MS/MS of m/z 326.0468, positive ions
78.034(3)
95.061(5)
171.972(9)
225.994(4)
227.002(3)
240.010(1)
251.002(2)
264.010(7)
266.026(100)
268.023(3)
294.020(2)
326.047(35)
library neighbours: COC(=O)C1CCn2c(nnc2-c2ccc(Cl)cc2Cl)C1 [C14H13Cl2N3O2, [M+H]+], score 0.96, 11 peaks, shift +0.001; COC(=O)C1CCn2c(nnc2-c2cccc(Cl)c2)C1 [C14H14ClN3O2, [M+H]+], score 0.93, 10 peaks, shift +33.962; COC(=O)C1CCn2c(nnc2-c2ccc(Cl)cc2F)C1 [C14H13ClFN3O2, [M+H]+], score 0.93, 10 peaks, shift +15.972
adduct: [M+H]+
candidate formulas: C11H12N5O3PS (-1.0 ppm), C14H13Cl2N3O2 (+3.2 ppm), C7H14F3N3O4S2 (+5.4 ppm), C14H12FNO5S (-7.7 ppm); 83 CHNOPSFCl formulas within 10 ppm
formula: C14H13Cl2N3O2
groups: ester, methoxy, benzene ring, aryl chloride
smiles: COC(=O)C1CCn2c(nnc2-c2cc(Cl)ccc2Cl)C1
name: methyl 3-(2,5-dichlorophenyl)-5H,6H,7H,8H-[1,2,4]triazolo[4,3-a]pyridine-7-carboxylate
instrument: Bruker timsTOF Pro 2
collision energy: 40 eV
ccs: 169.8
